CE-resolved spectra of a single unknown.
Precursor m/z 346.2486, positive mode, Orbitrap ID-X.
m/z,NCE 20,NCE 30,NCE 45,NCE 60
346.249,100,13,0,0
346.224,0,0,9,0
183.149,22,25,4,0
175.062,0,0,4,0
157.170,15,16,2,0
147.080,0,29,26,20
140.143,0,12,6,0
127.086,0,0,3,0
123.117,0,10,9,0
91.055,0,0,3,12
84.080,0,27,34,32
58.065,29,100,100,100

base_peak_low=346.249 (C20H32N3O2+); base_peak_high=58.065 (C3H8N+)
Which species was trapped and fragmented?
[M+H]+
Formula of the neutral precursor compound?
C20H31N3O2
Give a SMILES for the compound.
CC1(C)CC(NC(=O)NC2CCCOc3ccccc32)CC(C)(C)N1
